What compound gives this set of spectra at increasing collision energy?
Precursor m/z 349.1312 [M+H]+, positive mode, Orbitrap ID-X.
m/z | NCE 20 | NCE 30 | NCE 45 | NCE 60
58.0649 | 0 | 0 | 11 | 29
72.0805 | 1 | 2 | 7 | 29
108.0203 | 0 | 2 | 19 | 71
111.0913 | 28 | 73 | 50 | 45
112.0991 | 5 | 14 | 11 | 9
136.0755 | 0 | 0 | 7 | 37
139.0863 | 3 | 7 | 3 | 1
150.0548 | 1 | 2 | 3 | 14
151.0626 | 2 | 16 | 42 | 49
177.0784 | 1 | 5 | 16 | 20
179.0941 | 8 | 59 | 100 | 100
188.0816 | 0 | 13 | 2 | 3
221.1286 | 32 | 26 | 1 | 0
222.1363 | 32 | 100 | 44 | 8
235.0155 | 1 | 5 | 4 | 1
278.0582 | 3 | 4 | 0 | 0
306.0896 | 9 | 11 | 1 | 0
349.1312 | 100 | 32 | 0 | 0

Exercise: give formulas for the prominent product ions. 222.1363 C12H18N2O2+, 221.1286 C12H17N2O2+, 150.0548 C8H8NO2+, 136.0755 C8H10NO+, 112.0991 C6H12N2+, 111.0913 C6H11N2+, 72.0805 C4H10N+, 58.0649 C3H8N+. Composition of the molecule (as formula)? C18H21ClN2O3. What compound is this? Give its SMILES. CCN1CCN(C(=O)c2ccc(COc3cccc(Cl)c3)o2)CC1.
